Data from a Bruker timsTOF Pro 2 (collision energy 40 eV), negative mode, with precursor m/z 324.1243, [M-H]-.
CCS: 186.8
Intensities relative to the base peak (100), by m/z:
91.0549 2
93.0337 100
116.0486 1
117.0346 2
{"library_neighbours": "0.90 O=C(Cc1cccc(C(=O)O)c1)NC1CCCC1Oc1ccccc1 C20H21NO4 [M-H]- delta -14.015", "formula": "C19H19NO4", "precursor_ion": "C19H18NO4-", "rdbe": "11", "smiles": "O=C(O)c1cccc(CC(=O)N2CCC(Oc3ccccc3)C2)c1", "name": "3-[2-oxo-2-(3-phenoxypyrrolidin-1-yl)ethyl]benzoic acid"}
